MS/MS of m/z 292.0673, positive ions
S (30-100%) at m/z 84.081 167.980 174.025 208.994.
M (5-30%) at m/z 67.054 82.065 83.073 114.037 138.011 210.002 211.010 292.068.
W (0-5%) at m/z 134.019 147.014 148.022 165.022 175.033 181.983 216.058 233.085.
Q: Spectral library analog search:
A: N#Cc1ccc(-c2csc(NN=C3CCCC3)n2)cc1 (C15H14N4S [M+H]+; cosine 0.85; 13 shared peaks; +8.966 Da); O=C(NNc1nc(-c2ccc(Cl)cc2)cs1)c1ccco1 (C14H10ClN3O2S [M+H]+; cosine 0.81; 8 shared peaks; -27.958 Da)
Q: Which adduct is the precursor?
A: [M+H]+
Q: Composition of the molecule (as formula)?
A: C14H14ClN3S
Q: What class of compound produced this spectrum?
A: Thiazoles
Q: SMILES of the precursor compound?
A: Clc1ccc(-c2csc(NN=C3CCCC3)n2)cc1
Q: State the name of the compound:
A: CPTH2
Q: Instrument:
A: Orbitrap ID-X
Q: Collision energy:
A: stepped or merged NCE 20/30/60
